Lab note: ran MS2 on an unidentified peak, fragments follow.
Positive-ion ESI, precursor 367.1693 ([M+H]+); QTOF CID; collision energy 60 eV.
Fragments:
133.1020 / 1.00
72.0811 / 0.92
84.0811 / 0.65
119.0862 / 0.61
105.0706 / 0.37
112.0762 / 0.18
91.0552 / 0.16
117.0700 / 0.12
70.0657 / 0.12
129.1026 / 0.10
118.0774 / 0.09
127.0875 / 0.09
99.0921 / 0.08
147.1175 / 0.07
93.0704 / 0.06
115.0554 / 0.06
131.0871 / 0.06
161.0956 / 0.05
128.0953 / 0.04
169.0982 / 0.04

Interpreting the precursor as [M+H]+ gives M = 367.1693 - 1.0073, i.e. 366.1620 Da.
Only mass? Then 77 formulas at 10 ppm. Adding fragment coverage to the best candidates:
C16H20F2N6O2 +1.2 ppm, 100%
C18H26N2O4S +1.9 ppm, 100%
C13H21F3N6O3 -1.9 ppm, 100%
C19H19FN6O +4.3 ppm, 100%
Coverage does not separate C18H26N2O4S from C16H20F2N6O2; the formula is C18H26N2O4S (+1.9 ppm, RDBE 7).
Main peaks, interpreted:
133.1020 C10H13+, loss of C8H14N2O4S
129.1026 C6H13N2O+, loss of C12H14O3S
119.0862 C9H11+, loss of C9H16N2O4S
118.0774 C9H10+, loss of C9H17N2O4S
117.0700 C9H9+, loss of C9H18N2O4S
112.0762 C6H10NO+, loss of C12H17NO3S
84.0811 C5H10N+, loss of C13H17NO4S
72.0811 C4H10N+, loss of C14H17NO4S
70.0657 C4H8N+, loss of C14H19NO4S; pyrrolinium (proline/pyrrolidine immonium)
Substructure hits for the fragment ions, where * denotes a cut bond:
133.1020 *c1c(C)c(C)cc(C)c1C
129.1026 *NCC(=O)N1CCCC1
112.0762 *CC(=O)N1CCCC1
72.0811 *N1CCCC1
Pretty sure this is N-[2-oxo-2-(pyrrolidin-1-yl)ethyl]-2-(2,3,5,6-tetramethylbenzenesulfonyl)acetamide, C18H26N2O4S, SMILES Cc1cc(C)c(C)c(S(=O)(=O)CC(=O)NCC(=O)N2CCCC2)c1C.
